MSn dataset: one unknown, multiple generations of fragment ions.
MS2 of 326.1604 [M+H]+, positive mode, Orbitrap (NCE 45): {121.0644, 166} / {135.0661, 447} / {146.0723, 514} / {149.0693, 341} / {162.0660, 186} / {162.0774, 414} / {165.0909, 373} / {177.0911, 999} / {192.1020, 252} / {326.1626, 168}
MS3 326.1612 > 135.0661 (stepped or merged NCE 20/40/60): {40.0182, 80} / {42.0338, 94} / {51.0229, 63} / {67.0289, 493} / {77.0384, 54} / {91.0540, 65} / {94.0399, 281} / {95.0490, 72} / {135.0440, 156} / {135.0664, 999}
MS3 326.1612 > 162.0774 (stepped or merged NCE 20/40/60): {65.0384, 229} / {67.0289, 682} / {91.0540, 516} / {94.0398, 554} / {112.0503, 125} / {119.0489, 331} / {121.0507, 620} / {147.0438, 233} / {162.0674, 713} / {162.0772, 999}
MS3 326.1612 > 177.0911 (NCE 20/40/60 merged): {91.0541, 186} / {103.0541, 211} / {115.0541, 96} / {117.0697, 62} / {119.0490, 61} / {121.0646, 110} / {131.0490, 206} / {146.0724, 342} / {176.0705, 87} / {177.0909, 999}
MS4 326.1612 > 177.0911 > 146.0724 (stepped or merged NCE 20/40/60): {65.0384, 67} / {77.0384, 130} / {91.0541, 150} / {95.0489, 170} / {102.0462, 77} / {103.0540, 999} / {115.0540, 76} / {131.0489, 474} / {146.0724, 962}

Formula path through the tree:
C17H20N5O2+ -(C11H13NO2)-> C6H7N4+
C17H20N5O2+ -(C10H12O2)-> C7H8N5+
C17H20N5O2+ -(C6H7N5)-> C11H13O2+ -(CH3O)-> C10H10O+
Formula: C17H19N5O2
Smiles: COc1cc2c(cc1OC)CN(c1nccn3c(C)nnc13)CC2
